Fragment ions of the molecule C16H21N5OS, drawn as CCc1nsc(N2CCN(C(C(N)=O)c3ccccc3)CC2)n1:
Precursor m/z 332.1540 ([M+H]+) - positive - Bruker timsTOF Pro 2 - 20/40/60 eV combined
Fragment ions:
Short [below 5%]: 77.0391 [C6H5+] / 132.0812 [C9H10N+] | Medium [5-30%]: 79.0547 [C6H7+] / 105.0702 / 127.0330 [C5H7N2S+] / 134.0604 [C8H8NO+] / 182.0756 [C8H12N3S+] / 183.0709 [C7H11N4S+] / 199.1019 [C8H15N4S+] | Tall [above 30% of base peak]: 106.0657 [C7H8N+] / 287.1330 [C15H19N4S+] / 332.1545 [C16H22N5OS+]
CCS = 182.0
